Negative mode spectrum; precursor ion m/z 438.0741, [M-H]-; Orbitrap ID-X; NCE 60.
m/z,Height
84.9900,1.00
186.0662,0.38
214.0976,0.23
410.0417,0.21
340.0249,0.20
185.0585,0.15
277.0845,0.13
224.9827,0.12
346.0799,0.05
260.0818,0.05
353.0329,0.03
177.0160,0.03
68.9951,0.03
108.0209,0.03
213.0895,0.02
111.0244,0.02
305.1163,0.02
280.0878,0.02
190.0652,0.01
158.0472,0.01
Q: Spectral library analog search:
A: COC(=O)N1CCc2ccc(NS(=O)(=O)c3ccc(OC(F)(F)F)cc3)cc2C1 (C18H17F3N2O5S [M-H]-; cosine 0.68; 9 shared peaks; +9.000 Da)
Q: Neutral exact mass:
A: 439.0814
Q: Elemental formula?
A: C19H16F3N3O4S
Q: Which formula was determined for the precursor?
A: C19H15F3N3O4S-
Q: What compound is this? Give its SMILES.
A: CCOc1ccc(-c2cccc(NS(=O)(=O)c3ccc(OC(F)(F)F)cc3)c2)nn1
